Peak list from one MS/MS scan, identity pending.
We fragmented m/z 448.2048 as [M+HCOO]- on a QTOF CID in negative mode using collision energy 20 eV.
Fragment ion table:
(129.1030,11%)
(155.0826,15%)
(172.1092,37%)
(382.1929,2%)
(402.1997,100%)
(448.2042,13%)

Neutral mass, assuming [M+HCOO]-: 448.2048 - 44.9982 = 403.2066 Da.
Got 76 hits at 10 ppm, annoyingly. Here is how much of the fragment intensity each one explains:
C16H29N5O7 -0.3 ppm, 100%
C22H27F2N3O2 -1.3 ppm, 100%
C17H25N9O3 -3.6 ppm, 100%
C25H29N3S -4.0 ppm, 100%
C28H25N3 +4.3 ppm, 100%
Same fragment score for C22H27F2N3O2 and C28H25N3; reported formula C22H27F2N3O2 (error -1.3 ppm, RDBE 10).
The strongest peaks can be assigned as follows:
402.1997 C22H26F2N3O2-, loss of formic acid from the adduct (CH2O2)
172.1092 C7H14N3O2-, loss of C16H14F2O2
155.0826 C7H11N2O2-, loss of C16H17F2NO2
129.1030 C6H13N2O-, loss of C17H15F2NO3
Interpreted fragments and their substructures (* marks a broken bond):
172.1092 *NC(=O)NC(C(N)=O)C(C)(C)C
155.0826 *C(=O)NC(C(N)=O)C(C)(C)C
129.1030 *NC(C(N)=O)C(C)(C)C
In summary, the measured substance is CC(C)(C)C(NC(=O)NC(Cc1ccccc1F)Cc1ccccc1F)C(N)=O, of composition C22H27F2N3O2.
